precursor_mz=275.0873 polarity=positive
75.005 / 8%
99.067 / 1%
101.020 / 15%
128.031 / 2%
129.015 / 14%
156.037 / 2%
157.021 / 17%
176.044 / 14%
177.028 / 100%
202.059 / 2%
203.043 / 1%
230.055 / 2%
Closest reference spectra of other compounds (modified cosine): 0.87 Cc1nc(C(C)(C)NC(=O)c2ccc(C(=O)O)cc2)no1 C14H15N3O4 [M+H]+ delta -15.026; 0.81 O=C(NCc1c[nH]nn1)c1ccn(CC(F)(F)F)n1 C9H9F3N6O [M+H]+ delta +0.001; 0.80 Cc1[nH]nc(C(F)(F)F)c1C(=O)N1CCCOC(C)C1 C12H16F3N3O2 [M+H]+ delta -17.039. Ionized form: [M+H]+. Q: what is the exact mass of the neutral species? 274.0790. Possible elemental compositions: C13H19ClO2S (+2.2 ppm), C9H9F3N6O (+3.8 ppm), C11H10N6O3 (-5.2 ppm), C9H19ClO7 (-7.0 ppm), C14H11F5 (+7.0 ppm); 41 CHNOPSFCl formulas within 10 ppm. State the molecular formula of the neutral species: C9H9F3N6O. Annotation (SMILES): FC(F)(F)c1n[nH]c(C(=O)NCc2c[nH]nn2)c1C. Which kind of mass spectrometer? Bruker timsTOF Pro 2. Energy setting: 40 eV. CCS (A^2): 158.7.
